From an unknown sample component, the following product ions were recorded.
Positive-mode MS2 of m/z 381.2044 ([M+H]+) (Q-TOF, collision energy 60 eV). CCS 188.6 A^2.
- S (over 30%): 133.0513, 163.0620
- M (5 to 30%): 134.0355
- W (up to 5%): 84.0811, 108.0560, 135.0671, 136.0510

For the [M+H]+ case the neutral comes to 381.2044 - 1.0073 = 380.1971 Da.
Of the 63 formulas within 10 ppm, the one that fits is C20H24N6O2 (+2.8 ppm, RDBE 12).
Diagnostic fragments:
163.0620 C7H7N4O+, loss of C13H18N2O
134.0355 C6H4N3O+, loss of C14H21N3O
133.0513 C6H5N4+, loss of C14H20N2O2
Product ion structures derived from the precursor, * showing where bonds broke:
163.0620 *Cn1cnc2c(cnn2C)c1=O
Compound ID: 1-methyl-5-(2-{4-[(3-methylphenyl)amino]piperidin-1-yl}-2-oxoethyl)-1H,4H,5H-pyrazolo[3,4-d]pyrimidin-4-one; molecular formula C20H24N6O2; SMILES Cc1cccc(NC2CCN(C(=O)Cn3cnc4c(cnn4C)c3=O)CC2)c1
